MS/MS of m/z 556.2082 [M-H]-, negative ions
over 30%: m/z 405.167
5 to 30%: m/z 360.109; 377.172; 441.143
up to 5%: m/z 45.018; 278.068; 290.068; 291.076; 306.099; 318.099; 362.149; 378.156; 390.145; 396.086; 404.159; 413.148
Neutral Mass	557.2153
Formula	C26H32ClN7O5
Fragments	441.143 C21H22ClN6O3-, 378.156 C20H20N5O3-, 306.099 C16H12N5O2-
Smiles	c1nc(N2CCC(C(=O)N(C)C)CC2)nc(Nc2cc(OC)c3c(c2)cc(OCC(=O)NC)c(=O)n3C)c1Cl
Instrument	Orbitrap ID-X
Collision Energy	60% (normalized)
